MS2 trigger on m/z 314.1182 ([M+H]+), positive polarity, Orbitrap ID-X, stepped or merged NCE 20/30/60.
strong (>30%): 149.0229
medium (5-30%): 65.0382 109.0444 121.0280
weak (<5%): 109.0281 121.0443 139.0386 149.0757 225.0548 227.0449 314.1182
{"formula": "C18H16FNO3", "smiles": "O=C(NCC1(c2ccc(F)cc2)CC1)c1ccc2c(c1)OCO2"}
